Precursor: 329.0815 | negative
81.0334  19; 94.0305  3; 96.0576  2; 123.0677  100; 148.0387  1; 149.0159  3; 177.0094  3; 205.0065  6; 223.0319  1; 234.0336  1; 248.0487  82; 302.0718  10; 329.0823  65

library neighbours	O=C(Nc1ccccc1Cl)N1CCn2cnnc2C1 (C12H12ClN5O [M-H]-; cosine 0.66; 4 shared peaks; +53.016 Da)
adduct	[M-H]-
candidate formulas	C16H15ClN4O2 (+1.3 ppm), C11H20F2N2O3S2 (+1.3 ppm), C18H15FO5 (-4.8 ppm), C19H11FN4O (-8.8 ppm); 83 CHNOPSFCl formulas within 10 ppm
formula	C16H15ClN4O2
fragments	302.0718 C15H13ClN3O2-; 248.0487 C13H11ClNO2-; 205.0065 C11H6ClO2-; 123.0677 C5H7N4-; 81.0334 C5H5O-
smiles	Cc1c(Cl)ccc2c(CC(=O)N3CCn4cnnc4C3)coc12
instrument	Bruker timsTOF Pro 2
collision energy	20/40/60 eV combined
ccs	180.8
